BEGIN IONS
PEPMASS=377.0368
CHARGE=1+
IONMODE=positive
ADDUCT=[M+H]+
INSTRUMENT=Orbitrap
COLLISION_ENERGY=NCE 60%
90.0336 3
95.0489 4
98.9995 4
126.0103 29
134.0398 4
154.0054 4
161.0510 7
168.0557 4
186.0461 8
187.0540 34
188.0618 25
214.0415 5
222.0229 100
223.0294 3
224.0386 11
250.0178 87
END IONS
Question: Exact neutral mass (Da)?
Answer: 376.0294
Question: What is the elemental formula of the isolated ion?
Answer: C17H12Cl2FN4O+
Question: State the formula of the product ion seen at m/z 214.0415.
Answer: C13H9ClN+
Question: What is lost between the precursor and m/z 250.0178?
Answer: C6H6ClN
Question: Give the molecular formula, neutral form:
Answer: C17H11Cl2FN4O
Question: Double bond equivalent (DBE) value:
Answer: 13
Question: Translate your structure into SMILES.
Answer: O=C(Nc1ccccc1Cl)c1ccc(Nc2nc(Cl)ncc2F)cc1
